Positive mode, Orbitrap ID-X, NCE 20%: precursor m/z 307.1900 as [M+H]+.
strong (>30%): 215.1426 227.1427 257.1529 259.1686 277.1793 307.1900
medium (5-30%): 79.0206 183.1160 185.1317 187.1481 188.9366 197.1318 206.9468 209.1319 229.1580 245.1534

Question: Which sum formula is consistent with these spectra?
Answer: C18H26O4
Question: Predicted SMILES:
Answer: O1CC2CCCC3C(C)(CCC(=O)OC)C(C)=CC(=O)C23C1
